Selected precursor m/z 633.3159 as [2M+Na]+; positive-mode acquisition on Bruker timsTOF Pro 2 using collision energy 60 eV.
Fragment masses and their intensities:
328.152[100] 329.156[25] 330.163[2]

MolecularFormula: C17H23NO4. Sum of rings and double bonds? 7.
